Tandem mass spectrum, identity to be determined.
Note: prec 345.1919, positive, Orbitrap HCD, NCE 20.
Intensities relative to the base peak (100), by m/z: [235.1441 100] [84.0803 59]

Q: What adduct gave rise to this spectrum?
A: [M+H]+
Q: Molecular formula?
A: C18H24N4O3
Q: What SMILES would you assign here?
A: Cc1ccc(OC2CCCN(C(=O)CCc3c(C)noc3C)C2)nn1
